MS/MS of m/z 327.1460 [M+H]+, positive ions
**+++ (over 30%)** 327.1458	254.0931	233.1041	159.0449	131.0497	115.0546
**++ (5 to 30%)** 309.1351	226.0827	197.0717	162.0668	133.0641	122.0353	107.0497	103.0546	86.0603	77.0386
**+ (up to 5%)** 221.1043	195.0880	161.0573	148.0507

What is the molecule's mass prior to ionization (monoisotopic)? 326.1379
Assigned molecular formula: C17H18N4O3
Substructures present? amide; benzene ring; pyrazole
What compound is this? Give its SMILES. CN(C)C(=O)Cn1cc(NC(=O)C2=Cc3ccccc3OC2)cn1
Which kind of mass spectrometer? Bruker timsTOF Pro 2
Collision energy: 20/40/60 eV combined
Collision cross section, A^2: 186.0
